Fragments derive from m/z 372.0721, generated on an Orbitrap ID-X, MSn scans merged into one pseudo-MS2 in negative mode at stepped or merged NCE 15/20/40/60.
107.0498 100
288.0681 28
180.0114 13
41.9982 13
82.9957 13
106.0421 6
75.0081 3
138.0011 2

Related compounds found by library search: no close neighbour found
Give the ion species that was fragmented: [M-H]-
Candidate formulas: C14H19F4NO2S2 (+0.1 ppm), C10H19N3O10S (+0.7 ppm), C11H20F5NO3S2 (-2.9 ppm), C19H19NO3S2 (-3.4 ppm); 73 CHNOPSFCl formulas within 5 ppm
Which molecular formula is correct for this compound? C19H19NO3S2
Which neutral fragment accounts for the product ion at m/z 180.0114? C11H12OS
Give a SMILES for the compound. Cc1ccccc1OCC(=O)NCC(O)(c1cccs1)c1cccs1
